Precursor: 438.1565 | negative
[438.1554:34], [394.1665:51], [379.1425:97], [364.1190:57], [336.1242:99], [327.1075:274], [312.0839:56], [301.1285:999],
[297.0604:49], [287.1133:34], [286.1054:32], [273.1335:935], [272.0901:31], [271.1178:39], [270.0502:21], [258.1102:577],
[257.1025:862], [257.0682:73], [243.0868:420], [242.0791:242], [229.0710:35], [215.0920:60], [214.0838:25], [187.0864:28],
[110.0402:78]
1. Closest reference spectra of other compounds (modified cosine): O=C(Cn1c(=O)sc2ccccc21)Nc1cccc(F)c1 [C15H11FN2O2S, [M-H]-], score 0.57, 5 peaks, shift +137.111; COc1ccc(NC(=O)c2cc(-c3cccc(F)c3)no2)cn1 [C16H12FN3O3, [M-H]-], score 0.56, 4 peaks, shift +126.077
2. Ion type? [M-H]-
3. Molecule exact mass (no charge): 439.1656
4. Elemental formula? C22H22FN5O4
5. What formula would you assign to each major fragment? 301.1285 C15H17N4O3-, 273.1335 C14H17N4O2-, 258.1102 C13H14N4O2-, 257.1025 C13H13N4O2-, 243.0868 C12H11N4O2-, 242.0791 C12H10N4O2-, 215.0920 C11H11N4O-, 110.0402 C6H5FN-
6. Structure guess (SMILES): CCCc1nc2c3cc(OC)c(OC)cc3n(CC(=O)Nc3ccc(F)cc3)c(=O)n2n1
7. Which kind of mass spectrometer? Orbitrap ID-X
8. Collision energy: NCE 20/30/60 merged
